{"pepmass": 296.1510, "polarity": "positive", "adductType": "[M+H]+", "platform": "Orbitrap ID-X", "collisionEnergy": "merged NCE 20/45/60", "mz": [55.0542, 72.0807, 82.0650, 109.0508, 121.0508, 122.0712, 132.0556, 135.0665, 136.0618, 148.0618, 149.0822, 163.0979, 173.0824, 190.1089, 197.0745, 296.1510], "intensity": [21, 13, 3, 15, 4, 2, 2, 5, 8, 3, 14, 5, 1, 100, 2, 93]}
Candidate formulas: C13H26FNOS2 (-0.9 ppm), C16H17N5O (+1.4 ppm), C12H22FNO6 (+2.1 ppm), C15H22ClN3O (-4.8 ppm); 10 CHNOPSFCl formulas within 5 ppm
Determine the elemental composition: C16H17N5O
Major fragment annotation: 190.1089 C9H12N5+; 72.0807 C4H10N+; 55.0542 C4H7+
Resolved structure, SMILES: CC1(C)CN(c2ncnc3[nH]ncc23)Cc2ccccc2O1
